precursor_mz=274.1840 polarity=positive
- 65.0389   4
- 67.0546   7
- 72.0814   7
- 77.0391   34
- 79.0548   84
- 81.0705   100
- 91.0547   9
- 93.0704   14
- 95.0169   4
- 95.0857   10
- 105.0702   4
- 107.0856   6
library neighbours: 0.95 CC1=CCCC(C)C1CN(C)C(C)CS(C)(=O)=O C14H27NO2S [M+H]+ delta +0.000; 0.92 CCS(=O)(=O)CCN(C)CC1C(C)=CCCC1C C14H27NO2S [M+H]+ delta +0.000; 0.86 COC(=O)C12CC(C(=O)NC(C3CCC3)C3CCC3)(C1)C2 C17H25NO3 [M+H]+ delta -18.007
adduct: [M+H]+
candidate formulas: C12H21F2N5 (+0.8 ppm), C14H27NO2S (+1.7 ppm), C9H22F3N5O (-3.4 ppm); 4 CHNOPSFCl formulas within 10 ppm
formula: C14H27NO2S
smiles: CCN(CCS(C)(=O)=O)CC1C(C)=CCCC1C
instrument: Bruker timsTOF Pro 2
collision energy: 60 eV
ccs: 164.5
